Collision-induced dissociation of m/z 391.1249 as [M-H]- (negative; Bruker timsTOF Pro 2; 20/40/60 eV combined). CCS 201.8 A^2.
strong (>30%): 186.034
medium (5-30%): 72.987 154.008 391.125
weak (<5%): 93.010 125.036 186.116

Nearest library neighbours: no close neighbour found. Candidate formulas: C18H18F6N2O (-0.4 ppm), C18H21FN4O3S (+0.9 ppm), C13H28Cl2FN4O2P (+2.8 ppm), C10H17F5N8O3 (-5.6 ppm); 151 CHNOPSFCl formulas within 10 ppm. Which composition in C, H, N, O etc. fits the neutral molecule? C18H21FN4O3S. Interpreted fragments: 186.034 C6H8N3O2S-, 154.008 C5H4N3OS-. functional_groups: ester; methoxy; urea; benzene ring; aryl fluoride. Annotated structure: COC(=O)CCc1nnc(NC(=O)NC2(c3ccc(F)cc3)CCCC2)s1.
